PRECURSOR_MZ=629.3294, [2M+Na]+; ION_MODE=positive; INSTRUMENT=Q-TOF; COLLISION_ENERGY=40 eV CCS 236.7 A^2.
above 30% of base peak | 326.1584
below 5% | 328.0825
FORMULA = C15H21N5O2
PRECURSOR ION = C30H42N10NaO4+
